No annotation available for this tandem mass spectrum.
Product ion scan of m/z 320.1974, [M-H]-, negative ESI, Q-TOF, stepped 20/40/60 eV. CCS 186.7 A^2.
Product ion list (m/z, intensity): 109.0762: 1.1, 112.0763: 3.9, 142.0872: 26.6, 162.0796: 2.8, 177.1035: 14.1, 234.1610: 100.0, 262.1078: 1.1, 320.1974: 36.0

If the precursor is [M-H]-, then M = 320.1974 + 1.0073 = 321.2047 Da.
10 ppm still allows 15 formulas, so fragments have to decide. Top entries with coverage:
C11H28N7O2P +1.5 ppm, 97%
C17H27N3O3 -1.8 ppm, 99%
C10H24FN9O2 +3.0 ppm, 89%
Equal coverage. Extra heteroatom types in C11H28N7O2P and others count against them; C17H27N3O3 stands (-1.8 ppm, RDBE 6).
Interpretation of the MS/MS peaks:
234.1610 C13H20N3O-, loss of C4H6O2
177.1035 C10H13N2O-, loss of C7H13NO2
142.0872 C7H12NO2-, loss of C10H14N2O
112.0763 C6H10NO-, loss of C11H16N2O2
Fragment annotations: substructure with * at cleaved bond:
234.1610 *N(C(=O)C(C)Cc1c(C)nn(C)c1C)C1CC1
177.1035 *C(=O)C(C)Cc1c(C)nn(C)c1C
142.0872 *N(CC(C)C(=O)O)C1CC1
112.0763 *C(C)C(=O)N(*)C1CC1
The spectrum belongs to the C17H27N3O3 compound Cc1nn(C)c(C)c1CC(C)C(=O)N(CC(C)C(=O)O)C1CC1.
